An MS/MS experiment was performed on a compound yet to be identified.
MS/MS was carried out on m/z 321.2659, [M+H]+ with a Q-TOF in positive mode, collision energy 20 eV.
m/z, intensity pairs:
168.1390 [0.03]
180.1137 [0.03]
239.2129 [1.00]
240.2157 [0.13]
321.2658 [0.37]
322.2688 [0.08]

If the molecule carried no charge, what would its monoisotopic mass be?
320.2576
Fragment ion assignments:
239.2129 C14H27N2O+; 180.1137 C9H14N3O+
The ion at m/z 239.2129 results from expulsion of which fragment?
C4H6N2
Give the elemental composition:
C18H32N4O
Structure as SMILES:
CC(C)CC1CCCCN1C(=O)NCC(C)Cn1ccnc1C
Name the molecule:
N-[2-methyl-3-(2-methyl-1H-imidazol-1-yl)propyl]-2-(2-methylpropyl)piperidine-1-carboxamide
